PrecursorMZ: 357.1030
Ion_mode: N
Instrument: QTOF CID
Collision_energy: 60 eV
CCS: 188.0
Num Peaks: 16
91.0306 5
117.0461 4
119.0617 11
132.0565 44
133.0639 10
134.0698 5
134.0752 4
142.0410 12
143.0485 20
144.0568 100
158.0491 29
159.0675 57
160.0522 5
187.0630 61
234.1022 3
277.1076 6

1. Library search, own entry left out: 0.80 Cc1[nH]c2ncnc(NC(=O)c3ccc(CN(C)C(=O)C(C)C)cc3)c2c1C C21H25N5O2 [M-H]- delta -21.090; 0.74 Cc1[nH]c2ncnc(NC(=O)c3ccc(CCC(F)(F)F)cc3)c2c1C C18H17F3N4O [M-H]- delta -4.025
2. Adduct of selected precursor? [M-H]-
3. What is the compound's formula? C17H18N4O3S
4. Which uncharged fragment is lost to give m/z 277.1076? CH4O2S
5. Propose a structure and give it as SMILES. c1(C(=O)Nc2ncnc3[nH]c(C)c(C)c23)cccc(CS(C)(=O)=O)c1
